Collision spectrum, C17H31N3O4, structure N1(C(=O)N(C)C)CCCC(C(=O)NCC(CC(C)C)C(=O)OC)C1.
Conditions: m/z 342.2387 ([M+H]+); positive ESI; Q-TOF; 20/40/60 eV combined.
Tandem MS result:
peakList = [(93.0704, 0.122), (111.0809, 0.118), (155.0823, 0.129), (183.1139, 0.420), (237.1609, 0.156), (265.1559, 1.000), (297.1822, 0.135), (342.2395, 0.561)]
CCS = 186.4
